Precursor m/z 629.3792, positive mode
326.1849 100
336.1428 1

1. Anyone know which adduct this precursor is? [2M+Na]+
2. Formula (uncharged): C17H25N3O2
3. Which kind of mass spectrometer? Bruker timsTOF Pro 2
4. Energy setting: 20 eV
5. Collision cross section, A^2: 242.2
